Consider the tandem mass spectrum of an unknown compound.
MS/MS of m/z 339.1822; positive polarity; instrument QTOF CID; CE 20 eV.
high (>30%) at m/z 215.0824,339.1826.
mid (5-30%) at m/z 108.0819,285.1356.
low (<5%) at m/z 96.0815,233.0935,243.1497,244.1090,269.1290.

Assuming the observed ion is [M+H]+, M is 339.1822 - 1.0073 = 338.1749 Da.
Taking C19H22N4O2 from the 39 candidates at 10 ppm (+1.9 ppm error, RDBE 11).
Fragment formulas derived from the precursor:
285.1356 C15H17N4O2+, loss of C4H6
215.0824 C12H11N2O2+, loss of C7H12N2
108.0819 C7H10N+, loss of C12H13N3O2
Fragment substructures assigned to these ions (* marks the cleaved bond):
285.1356 *N(CCC#N)C(=O)c1ccn(-c2cc(C)ccc2OC)n1
215.0824 *C(=O)c1ccn(-c2cc(C)ccc2OC)n1
The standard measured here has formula C19H22N4O2 and structure COc1ccc(C)cc1-n1ccc(C(=O)N(CCC#N)CC2CC2)n1.
